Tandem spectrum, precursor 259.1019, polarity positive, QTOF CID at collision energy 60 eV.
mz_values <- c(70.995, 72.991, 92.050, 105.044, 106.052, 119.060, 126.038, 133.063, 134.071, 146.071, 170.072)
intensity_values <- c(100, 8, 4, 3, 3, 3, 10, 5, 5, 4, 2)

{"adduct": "[M+H]+", "neutral_mass": "258.0939", "precursor_ion": "C13H15N4S+", "fragments": "134.071 C7H8N3+, 133.063 C7H7N3+, 126.038 C6H8NS+", "formula": "C13H14N4S", "rdbe": "9", "groups": "aniline nitrogen; benzene ring; imidazole; thiazole", "smiles": "CCc1nc(CNc2nc3ccccc3[nH]2)cs1"}
